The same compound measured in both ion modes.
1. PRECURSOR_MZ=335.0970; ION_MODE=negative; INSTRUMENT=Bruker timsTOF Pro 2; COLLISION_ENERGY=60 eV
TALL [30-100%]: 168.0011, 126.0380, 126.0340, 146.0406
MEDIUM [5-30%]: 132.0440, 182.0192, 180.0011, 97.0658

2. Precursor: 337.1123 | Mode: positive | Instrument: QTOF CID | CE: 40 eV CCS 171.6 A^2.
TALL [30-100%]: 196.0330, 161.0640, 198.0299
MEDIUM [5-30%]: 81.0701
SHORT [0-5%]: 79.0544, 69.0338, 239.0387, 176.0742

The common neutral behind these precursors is 336.1043 from 335.0970 as [M-H]-, 336.1050 from 337.1123 as [M+H]+.
Question: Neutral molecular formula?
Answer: C17H18ClFN2O2
Question: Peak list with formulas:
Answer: from the [M-H]- precursor, 182.0192 C9H6ClFN-, 180.0011 C9H4ClFN-, 168.0011 C8H4ClFN-, 146.0406 C9H5FN-, 126.0340 C9H4N-
Question: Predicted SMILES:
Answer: C=CC1OCCC1C(=O)NCCc1c[nH]c2cc(F)c(Cl)cc12
